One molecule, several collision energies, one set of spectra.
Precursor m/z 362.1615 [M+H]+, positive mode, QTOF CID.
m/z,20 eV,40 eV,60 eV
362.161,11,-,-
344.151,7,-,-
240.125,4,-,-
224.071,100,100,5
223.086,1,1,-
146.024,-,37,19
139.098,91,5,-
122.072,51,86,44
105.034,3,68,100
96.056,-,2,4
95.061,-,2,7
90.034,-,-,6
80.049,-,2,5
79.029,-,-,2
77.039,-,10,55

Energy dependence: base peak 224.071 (C14H10NO2+) at low CE -> 105.034 (C7H5O+) at high CE.
Major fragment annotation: 224.071 C14H10NO2+, 146.024 C8H4NO2+, 139.098 C6H11N4+, 122.072 C6H8N3+, 105.034 C7H5O+, 77.039 C6H5+. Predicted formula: C20H19N5O2. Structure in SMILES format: O=C(Nc1ccccc1C(=O)NCCNc1ncccn1)c1ccccc1.
